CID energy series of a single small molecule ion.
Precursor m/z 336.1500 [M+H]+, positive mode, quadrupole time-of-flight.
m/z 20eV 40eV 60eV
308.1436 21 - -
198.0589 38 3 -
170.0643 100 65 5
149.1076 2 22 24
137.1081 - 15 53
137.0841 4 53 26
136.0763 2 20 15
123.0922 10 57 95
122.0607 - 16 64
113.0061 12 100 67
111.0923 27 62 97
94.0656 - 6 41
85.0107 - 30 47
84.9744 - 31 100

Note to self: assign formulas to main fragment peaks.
149.1076 C9H13N2+, 137.1081 C8H13N2+, 136.0763 C8H10NO+, 123.0922 C7H11N2+, 122.0607 C7H8NO+, 111.0923 C6H11N2+, 94.0656 C6H8N+
Formula:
C15H21N5O2S
What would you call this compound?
4-ethyl-N-[(2R,3S)-2-(1,3,5-trimethyl-1H-pyrazol-4-yl)oxolan-3-yl]-1,2,3-thiadiazole-5-carboxamide
Top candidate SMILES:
n1nc(CC)c(C(=O)NC2CCOC2c2c(C)nn(C)c2C)s1
